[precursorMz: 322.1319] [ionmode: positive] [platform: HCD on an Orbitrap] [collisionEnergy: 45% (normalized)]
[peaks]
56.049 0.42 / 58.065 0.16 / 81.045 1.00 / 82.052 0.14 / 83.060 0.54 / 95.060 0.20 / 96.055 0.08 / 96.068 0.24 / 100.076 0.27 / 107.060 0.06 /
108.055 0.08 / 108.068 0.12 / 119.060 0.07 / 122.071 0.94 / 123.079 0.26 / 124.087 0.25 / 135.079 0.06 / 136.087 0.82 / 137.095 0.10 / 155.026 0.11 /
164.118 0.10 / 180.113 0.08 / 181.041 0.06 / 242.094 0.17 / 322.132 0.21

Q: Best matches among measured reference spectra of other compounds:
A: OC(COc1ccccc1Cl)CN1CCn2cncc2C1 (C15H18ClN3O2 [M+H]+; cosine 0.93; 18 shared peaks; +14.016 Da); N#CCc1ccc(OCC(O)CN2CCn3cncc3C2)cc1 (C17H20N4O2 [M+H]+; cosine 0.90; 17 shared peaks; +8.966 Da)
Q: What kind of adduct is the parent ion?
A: [M+H]+
Q: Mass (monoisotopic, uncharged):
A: 321.1244
Q: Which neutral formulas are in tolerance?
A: C9H19F4N5OS (-0.1 ppm), C16H20ClN3O2 (+0.7 ppm), C12H18F3N5S (+3.5 ppm), C12H13F2N9 (-4.9 ppm); 22 CHNOPSFCl formulas within 5 ppm
Q: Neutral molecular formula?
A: C16H20ClN3O2
Q: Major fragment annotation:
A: 136.087 C7H10N3+, 124.087 C6H10N3+, 123.079 C6H9N3+, 122.071 C6H8N3+, 100.076 C5H10NO+, 83.060 C4H7N2+, 81.045 C4H5N2+, 56.049 C3H6N+
Q: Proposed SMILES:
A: Cc1ccc(Cl)c(OCC(O)CN2CCn3cncc3C2)c1
